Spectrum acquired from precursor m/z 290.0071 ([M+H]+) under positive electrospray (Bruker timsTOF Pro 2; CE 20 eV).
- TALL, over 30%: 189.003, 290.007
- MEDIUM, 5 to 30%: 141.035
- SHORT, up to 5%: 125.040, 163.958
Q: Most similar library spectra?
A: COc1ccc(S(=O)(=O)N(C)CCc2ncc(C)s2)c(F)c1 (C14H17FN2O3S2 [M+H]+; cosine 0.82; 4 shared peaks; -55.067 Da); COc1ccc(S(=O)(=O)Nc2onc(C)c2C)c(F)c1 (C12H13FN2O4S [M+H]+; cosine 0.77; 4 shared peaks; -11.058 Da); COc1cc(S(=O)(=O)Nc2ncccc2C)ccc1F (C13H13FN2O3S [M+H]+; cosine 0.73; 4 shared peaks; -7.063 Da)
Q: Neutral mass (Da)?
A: 288.9991
Q: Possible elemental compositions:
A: C9H8FN3O3S2 (+2.5 ppm), C8H11Cl2F2N3S (-7.1 ppm), C11H9ClFNO3S (+7.8 ppm); 48 CHNOPSFCl formulas within 10 ppm
Q: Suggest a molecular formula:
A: C9H8FN3O3S2
Q: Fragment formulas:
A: 189.003 C7H6FO3S+, 125.040 C7H6FO+
Q: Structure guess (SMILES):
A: COc1ccc(S(=O)(=O)Nc2nncs2)c(F)c1
